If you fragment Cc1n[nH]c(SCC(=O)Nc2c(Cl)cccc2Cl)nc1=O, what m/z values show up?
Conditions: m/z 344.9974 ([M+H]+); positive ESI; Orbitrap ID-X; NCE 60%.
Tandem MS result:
[69.0443|1000 42.0336|188[C2H4N+] 99.0007|121 156.0221|93[C5H6N3OS+] 184.0173|92[C6H6N3O2S+] 128.0273|68[C4H6N3S+] 173.9869|45[C7H6Cl2N+] 71.9898|29[C2H2NS+]]
